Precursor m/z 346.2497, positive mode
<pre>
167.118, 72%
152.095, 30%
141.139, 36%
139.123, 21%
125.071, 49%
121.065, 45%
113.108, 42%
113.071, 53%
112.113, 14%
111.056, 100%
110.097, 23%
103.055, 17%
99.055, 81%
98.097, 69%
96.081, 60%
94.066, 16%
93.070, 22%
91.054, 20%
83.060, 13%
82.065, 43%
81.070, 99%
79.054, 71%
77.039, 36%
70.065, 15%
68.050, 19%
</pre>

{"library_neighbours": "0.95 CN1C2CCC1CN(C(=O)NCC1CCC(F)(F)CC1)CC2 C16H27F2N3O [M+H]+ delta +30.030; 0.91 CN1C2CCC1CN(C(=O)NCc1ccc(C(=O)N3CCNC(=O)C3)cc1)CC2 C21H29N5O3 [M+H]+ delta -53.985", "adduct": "[M+H]+", "formula": "C20H31N3O2", "fragments": "167.118 C9H15N2O+; 113.071 C5H9N2O+; 111.056 C5H7N2O+; 99.055 C4H7N2O+; 98.097 C6H12N+; 96.081 C6H10N+; 81.070 C6H9+; 79.054 C6H7+", "smiles": "CC(C)Oc1ccc(CCNC(=O)N2CCC3CCC(C2)N3C)cc1", "instrument": "Bruker timsTOF Pro 2", "collision_energy": "60 eV", "ccs": "180.7"}
